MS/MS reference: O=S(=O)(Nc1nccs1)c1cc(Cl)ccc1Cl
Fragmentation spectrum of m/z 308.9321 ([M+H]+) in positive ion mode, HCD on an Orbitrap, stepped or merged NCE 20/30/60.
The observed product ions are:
strong (>30%): 100.009 [C3H4N2S+] 308.932 [C9H7Cl2N2O2S2+]
medium (5-30%): 57.987 72.998 170.955 188.966 230.959
